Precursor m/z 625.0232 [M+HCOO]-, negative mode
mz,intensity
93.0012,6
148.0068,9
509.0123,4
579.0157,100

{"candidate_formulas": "C23H18Cl2F4N2O5S (+0.1 ppm), C14H20Cl2F5N6O5PS (-0.1 ppm), C15H14Cl2F4N8O8 (+0.4 ppm), C19H14ClN8O10P (-1.6 ppm), C14H23Cl2F4N6O4PS2 (-4.0 ppm); 490 CHNOPSFCl formulas within 5 ppm", "formula": "C23H18Cl2F4N2O5S", "fragments": "579.0157 C23H17Cl2F4N2O5S-; 93.0012 C2H5O2S-", "rdbe": "13", "groups": "amide, sulfone, benzene ring, trifluoromethyl, aryl fluoride, aryl chloride", "name": "Sarolaner", "smiles": "CS(=O)(=O)CC(=O)N1CC2(C1)OCc1cc(C3=NOC(c4cc(Cl)c(F)c(Cl)c4)(C(F)(F)F)C3)ccc12", "instrument": "Orbitrap ID-X", "collision_energy": "merged NCE 15/20/60"}
